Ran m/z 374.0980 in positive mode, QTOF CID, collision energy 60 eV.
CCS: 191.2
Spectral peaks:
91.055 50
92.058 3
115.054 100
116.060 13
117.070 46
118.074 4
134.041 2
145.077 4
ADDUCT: [M+H]+
FORMULA: C18H16FN3O3S
NAME: N-[5-(5-fluoro-2-methylphenyl)-1,3,4-oxadiazol-2-yl]-2,3-dihydro-1H-indene-5-sulfonamide
SMILES: Cc1ccc(F)cc1-c1nnc(NS(=O)(=O)c2ccc3c(c2)CCC3)o1
